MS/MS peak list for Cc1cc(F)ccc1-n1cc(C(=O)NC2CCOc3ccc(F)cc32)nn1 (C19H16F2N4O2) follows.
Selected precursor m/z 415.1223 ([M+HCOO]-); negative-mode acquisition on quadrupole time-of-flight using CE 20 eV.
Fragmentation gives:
m=369.117;h=100 m=341.111;h=24 m=176.063;h=12 m=148.057;h=11 m=190.055;h=10
